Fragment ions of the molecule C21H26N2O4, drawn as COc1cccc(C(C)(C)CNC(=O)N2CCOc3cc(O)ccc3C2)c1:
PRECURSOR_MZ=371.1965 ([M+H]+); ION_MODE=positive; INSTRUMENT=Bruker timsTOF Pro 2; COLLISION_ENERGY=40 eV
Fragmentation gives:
strong (>30%): 121.0654 123.0447 149.0608 166.0870
medium (5-30%): 87.0556 93.0706 107.0499 137.0606 163.1128 192.0665 206.1184 249.1603
Ion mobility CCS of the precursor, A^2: 181.2
